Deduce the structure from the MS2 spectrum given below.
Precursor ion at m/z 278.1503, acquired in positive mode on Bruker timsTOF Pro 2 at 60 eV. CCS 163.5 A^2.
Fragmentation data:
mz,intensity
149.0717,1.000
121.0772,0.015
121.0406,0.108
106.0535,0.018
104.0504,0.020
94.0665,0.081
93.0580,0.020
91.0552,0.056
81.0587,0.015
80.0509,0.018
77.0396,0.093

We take [M+H]+, so the intact neutral weighs 278.1503 - 1.0073 = 277.1430 Da.
10 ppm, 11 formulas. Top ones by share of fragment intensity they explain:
C14H19N3O3 +1.4 ppm, 100%
C12H21F2N3S +2.2 ppm, 22%
C8H20N7O2P +5.1 ppm, 22%
C12H16FN7 -7.6 ppm, 100%
C14H19F4N -8.4 ppm, 20%
Both C14H19N3O3 and C12H16FN7 account for the product ions equally. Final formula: C14H19N3O3 (+1.4 ppm, RDBE 7).
Fragment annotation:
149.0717 C8H9N2O+, loss of C6H11NO2
121.0406 C6H5N2O+, loss of C8H15NO2
94.0665 C6H8N+, loss of C8H12N2O3
77.0396 C6H5+, loss of C8H15N3O3
Substructures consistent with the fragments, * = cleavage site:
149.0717 *C(=O)c1n[nH]c2c1CCCC2
The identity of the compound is O=C(NC1CCC(C(=O)O)C1)c1n[nH]c2c1CCCC2, formula C14H19N3O3.
